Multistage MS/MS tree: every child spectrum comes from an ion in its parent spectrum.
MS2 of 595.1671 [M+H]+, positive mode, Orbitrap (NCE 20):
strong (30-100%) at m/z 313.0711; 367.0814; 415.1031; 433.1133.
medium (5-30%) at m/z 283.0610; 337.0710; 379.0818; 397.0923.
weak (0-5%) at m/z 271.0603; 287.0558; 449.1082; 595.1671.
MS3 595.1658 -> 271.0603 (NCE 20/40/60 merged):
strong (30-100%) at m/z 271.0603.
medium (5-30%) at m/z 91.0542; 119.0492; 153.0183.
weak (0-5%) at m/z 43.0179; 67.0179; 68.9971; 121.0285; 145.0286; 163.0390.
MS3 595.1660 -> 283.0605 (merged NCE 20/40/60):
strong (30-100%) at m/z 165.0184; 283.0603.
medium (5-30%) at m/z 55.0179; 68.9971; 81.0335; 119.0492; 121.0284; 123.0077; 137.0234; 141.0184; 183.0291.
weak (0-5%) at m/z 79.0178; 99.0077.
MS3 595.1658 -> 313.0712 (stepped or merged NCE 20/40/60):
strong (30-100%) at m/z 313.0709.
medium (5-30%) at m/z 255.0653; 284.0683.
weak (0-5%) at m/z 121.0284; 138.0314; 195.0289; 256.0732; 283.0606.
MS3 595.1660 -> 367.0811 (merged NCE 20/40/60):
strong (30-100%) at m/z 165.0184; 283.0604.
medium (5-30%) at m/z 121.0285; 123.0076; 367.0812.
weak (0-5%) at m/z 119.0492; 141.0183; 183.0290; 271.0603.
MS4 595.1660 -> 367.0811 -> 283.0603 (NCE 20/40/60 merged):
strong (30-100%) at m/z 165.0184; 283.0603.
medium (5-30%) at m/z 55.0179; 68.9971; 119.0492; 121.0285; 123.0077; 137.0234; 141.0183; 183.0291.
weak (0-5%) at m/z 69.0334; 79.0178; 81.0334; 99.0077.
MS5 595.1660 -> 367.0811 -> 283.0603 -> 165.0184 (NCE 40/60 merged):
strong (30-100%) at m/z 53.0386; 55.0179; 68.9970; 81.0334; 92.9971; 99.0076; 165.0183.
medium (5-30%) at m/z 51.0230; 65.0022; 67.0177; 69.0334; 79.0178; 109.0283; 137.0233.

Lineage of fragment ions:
C27H31O15+ -(C12H20O10)-> C15H11O5+
C27H31O15+ -(C11H20O10)-> C16H11O5+
C27H31O15+ -(C10H18O9)-> C17H13O6+
C27H31O15+ -(C7H16O8)-> C20H15O7+ -(C4H4O2)-> C16H11O5+
Formula: C27H30O15
Class: Flavonoids / Flavonoid glycosides
Smiles: O=c1cc(-c2ccc(O)cc2)oc2c(C3OC(CO)C(O)C(O)C3OC3OC(CO)C(O)C(O)C3O)c(O)cc(O)c12
Reported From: Cannabis sativa, Trollius ledebouri, among others
